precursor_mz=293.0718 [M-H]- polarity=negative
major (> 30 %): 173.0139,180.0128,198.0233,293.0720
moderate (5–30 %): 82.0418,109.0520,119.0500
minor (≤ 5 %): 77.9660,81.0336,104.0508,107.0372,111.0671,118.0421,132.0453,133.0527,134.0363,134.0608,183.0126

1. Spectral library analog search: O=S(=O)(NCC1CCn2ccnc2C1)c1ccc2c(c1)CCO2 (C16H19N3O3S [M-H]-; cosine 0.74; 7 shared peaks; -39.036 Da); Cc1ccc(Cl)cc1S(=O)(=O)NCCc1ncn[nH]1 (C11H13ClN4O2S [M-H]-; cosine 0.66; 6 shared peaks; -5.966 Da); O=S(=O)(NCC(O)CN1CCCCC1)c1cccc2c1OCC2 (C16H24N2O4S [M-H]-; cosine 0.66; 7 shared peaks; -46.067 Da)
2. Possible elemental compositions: C12H14N4O3S (+1.4 ppm), C11H19ClN2O3S (-4.8 ppm), C11H18O7S (+6.0 ppm); 49 CHNOPSFCl formulas within 10 ppm
3. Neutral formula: C12H14N4O3S
4. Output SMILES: O=S(=O)(NCCc1ncn[nH]1)c1cccc2c1OCC2
5. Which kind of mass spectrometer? Bruker timsTOF Pro 2
6. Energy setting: 20/40/60 eV combined
7. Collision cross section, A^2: 158.9
